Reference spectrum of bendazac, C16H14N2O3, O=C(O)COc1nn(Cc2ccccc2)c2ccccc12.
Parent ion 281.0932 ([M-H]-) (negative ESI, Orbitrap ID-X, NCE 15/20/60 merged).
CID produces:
132.0322 / 1000 C7H4N2O-
223.0867 / 768 C14H11N2O-
208.0759 / 244 C14H10NO-
281.0920 / 159 C16H13N2O3-
237.1022 / 146 C15H13N2O-
159.0555 / 129 C9H7N2O-
145.0399 / 93 C8H5N2O-
177.0660 / 55 C9H9N2O2-
